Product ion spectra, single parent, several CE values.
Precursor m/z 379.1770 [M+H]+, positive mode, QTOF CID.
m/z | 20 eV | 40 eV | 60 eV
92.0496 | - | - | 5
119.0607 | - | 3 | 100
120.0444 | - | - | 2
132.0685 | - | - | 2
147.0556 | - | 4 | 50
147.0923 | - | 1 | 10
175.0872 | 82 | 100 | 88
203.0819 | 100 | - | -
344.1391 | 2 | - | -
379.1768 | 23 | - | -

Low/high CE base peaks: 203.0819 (C11H11N2O2+) / 119.0607 (C7H7N2+).
Main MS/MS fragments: 203.0819 C11H11N2O2+; 175.0872 C10H11N2O+; 147.0923 C9H11N2+; 147.0556 C8H7N2O+; 119.0607 C7H7N2+. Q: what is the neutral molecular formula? C21H22N4O3. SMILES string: CCn1c(=O)n(CC(=O)Nc2cccc(C3CCC(=O)N3)c2)c2ccccc21.
